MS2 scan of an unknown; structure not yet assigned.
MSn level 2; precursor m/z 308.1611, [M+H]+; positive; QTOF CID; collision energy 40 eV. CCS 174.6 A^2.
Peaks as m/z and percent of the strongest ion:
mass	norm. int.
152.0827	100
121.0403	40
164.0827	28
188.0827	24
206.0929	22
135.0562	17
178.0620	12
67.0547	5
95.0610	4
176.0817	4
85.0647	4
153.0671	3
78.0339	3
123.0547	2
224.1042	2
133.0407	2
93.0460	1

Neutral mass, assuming [M+H]+: 308.1611 - 1.0073 = 307.1538 Da.
22 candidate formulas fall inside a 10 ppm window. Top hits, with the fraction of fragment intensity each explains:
C15H21N3O4 +2.0 ppm, 100%
C13H26NO5P -3.4 ppm, 98%
C14H26ClNO4 -3.9 ppm, 97%
C13H18FN7O -6.1 ppm, 95%
Tied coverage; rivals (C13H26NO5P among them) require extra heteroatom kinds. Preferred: C15H21N3O4, +2.0 ppm, RDBE 7.
Fragment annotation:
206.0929 C10H12N3O2+, loss of C5H10O2
188.0827 C10H10N3O+, loss of C5H12O3
178.0620 C8H8N3O2+, loss of C7H14O2
164.0827 C8H10N3O+, loss of C7H12O3
152.0827 C7H10N3O+, loss of C8H12O3
135.0562 C7H7N2O+, loss of C8H15NO3
121.0403 C6H5N2O+, loss of C9H17NO3
Which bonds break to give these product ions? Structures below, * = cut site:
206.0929 *CCC(=O)Nc1ccc(C(=O)NC)cn1
178.0620 *C(=O)Nc1ccc(C(=O)NC)cn1
152.0827 *Nc1ccc(C(=O)NC)cn1
135.0562 *c1ccc(C(=O)NC)cn1
The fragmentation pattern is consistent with CNC(=O)c1ccc(NC(=O)CCOC2CCOCC2)nc1, formula C15H21N3O4.
